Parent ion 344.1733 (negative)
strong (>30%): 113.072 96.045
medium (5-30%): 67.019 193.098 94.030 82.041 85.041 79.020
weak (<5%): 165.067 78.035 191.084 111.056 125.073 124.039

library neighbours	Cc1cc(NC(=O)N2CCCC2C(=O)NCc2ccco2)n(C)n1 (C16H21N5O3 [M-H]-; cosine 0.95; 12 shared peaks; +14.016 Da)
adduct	[M-H]-
formula	C17H23N5O3
precursor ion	C17H22N5O3-
fragments	193.098 C10H13N2O2-, 113.072 C5H9N2O-, 96.045 C5H6NO-, 94.030 C5H4NO-, 67.019 C4H3O-
rdbe	9
smiles	O=C(Nc1ccnn1CCC)N1CCCC1C(=O)NCc1ccco1
instrument	Bruker timsTOF Pro 2
collision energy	60 eV
ccs	190.4
